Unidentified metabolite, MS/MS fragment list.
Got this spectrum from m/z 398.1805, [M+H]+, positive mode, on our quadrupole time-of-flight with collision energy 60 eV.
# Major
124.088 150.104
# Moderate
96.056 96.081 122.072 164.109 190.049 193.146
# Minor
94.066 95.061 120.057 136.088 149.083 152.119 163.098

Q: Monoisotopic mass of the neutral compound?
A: 397.1726
Q: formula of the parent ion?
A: C18H23F3N5O2+
Q: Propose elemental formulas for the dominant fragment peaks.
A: 190.049 C8H7F3NO+, 96.081 C6H10N+
Q: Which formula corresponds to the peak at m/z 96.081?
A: C6H10N+
Q: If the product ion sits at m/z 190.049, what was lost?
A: C10H16N4O
Q: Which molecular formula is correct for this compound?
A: C18H22F3N5O2
Q: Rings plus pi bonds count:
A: 9
Q: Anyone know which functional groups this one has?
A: amide; tertiary amine; benzene ring; piperidine; trifluoromethyl
Q: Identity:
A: 2-[3-(4-ethyl-4H-1,2,4-triazol-3-yl)piperidin-1-yl]-N-[4-(trifluoromethoxy)phenyl]acetamide
Q: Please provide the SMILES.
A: CCn1cnnc1C1CCCN(CC(=O)Nc2ccc(OC(F)(F)F)cc2)C1
